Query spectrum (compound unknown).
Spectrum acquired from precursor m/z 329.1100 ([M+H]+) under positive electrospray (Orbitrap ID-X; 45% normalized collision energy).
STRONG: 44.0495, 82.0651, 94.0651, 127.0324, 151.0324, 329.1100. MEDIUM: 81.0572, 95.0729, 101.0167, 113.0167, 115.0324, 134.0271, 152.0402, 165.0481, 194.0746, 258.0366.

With [M+H]+ as the ion type, we get M = 329.1100 - 1.0073 = 328.1027.
36 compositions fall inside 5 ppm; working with C13H20N4O2S2 (-0.1 ppm; RDBE 6).
Assigned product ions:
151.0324 C7H7N2S+, loss of C6H14N2O2S
127.0324 C5H7N2S+, loss of C8H14N2O2S
94.0651 C6H8N+, loss of C7H13N3O2S2
82.0651 C5H8N+, loss of C8H13N3O2S2
44.0495 C2H6N+, loss of C11H15N3O2S2
Give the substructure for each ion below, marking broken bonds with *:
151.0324 *C1CN(c2nccs2)CC1*
127.0324 *CN(C*)c1nccs1
In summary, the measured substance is O=S(=O)(N1CCCC1)N1CC2CN(c3nccs3)CC2C1, of composition C13H20N4O2S2.
